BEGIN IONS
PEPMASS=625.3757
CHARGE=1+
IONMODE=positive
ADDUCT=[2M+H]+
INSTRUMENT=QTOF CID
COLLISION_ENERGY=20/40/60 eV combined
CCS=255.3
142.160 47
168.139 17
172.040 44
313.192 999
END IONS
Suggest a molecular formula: C19H24N2O2
Elemental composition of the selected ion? C38H49N4O4+
Label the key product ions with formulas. 313.192 C19H25N2O2+, 172.040 C10H6NO2+, 142.160 C9H20N+
Which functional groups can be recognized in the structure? amide; benzene ring; pyridine; piperidine
Suggested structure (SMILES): CCC1(CC)CCN(C(=O)c2c[nH]c(=O)c3ccccc23)CC1
